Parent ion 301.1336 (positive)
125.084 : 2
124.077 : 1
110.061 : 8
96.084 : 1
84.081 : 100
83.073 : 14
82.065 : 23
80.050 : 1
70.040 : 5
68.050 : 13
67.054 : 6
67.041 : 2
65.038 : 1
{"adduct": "[M+H]+", "neutral_mass": "300.1256", "formula": "C12H20N4O3S", "groups": "amide; sulfone; piperidine", "smiles": "C1CCN(C(=O)CS(=O)(=O)CCC)CC1n1cncn1", "instrument": "Bruker timsTOF Pro 2", "collision_energy": "60 eV", "ccs": "162.1"}
